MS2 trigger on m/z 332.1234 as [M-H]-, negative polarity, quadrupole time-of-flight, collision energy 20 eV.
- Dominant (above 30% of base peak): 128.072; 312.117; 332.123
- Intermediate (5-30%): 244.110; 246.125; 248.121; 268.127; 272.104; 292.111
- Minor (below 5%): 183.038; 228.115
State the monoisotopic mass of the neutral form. 333.1300
Proposed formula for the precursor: C14H17F3N3O3-
Exercise: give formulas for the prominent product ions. 312.117 C14H16F2N3O3-, 292.111 C14H15FN3O3-, 128.072 C6H10NO2-
How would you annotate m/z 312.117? C14H16F2N3O3-
Which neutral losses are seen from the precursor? FH (hydrogen fluoride) to 312.117
Best-fit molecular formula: C14H18F3N3O3
Calc. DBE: 6
Q: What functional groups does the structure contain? carboxylic acid, amide, piperidine, imidazole, trifluoromethyl
Report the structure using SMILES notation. n1ccn(C)c1C(CC(=O)N1CCCCC1C(=O)O)C(F)(F)F
